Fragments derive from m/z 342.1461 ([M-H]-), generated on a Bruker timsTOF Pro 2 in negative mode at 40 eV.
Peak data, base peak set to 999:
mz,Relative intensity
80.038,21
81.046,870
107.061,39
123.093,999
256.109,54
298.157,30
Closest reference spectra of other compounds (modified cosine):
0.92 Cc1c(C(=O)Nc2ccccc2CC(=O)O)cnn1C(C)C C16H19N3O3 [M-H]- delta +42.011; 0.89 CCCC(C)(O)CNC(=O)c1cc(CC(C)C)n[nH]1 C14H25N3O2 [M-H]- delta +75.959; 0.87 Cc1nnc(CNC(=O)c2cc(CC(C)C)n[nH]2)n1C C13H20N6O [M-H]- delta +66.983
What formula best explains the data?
C18H21N3O4
What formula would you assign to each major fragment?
298.157 C17H20N3O2-, 256.109 C14H14N3O2-, 123.093 C7H11N2-, 107.061 C6H7N2-, 81.046 C4H5N2-
Losses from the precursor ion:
CO2 (carbon dioxide) to 298.157
Structure, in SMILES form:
Cc1c(C(=O)NC(C(=O)O)c2ccc3c(c2)CCO3)cnn1C(C)C
Common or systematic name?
2-(2,3-dihydro-1-benzofuran-5-yl)-2-{[5-methyl-1-(propan-2-yl)-1H-pyrazol-4-yl]formamido}acetic acid
